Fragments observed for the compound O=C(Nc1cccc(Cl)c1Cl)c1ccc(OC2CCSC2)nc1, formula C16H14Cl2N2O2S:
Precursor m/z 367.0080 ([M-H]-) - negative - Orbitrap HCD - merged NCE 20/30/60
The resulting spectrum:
strong (>30%): 367.0063 [C16H13Cl2N2O2S-]
medium (5-30%): 245.0111 [C12H6ClN2O2-] 278.9712 [C12H5Cl2N2O2-] 280.9869 [C12H7Cl2N2O2-]
